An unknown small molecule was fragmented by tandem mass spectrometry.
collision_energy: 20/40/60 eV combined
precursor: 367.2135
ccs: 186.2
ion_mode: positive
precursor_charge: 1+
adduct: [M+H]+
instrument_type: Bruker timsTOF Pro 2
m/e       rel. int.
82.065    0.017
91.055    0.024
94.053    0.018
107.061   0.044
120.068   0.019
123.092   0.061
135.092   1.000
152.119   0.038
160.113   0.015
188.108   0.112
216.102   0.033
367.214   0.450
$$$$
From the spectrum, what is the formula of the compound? C21H26N4O2. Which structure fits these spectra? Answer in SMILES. O=C(NCc1cnc2n1CCCC2)C(c1ccccc1)N1CCCCC1=O.
